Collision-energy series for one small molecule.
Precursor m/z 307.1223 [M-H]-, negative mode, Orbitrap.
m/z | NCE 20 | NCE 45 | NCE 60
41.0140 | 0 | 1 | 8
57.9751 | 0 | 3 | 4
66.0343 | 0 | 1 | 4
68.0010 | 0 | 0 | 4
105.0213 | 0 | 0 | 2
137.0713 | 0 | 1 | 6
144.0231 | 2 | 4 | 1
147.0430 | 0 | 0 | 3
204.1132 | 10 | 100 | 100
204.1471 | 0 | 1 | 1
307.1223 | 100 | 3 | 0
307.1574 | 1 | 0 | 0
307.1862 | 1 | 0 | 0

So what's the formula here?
C14H20N4O2S
Write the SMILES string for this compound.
COCc1nnc(NC(=O)C(CC(C)C)n2cccc2)s1
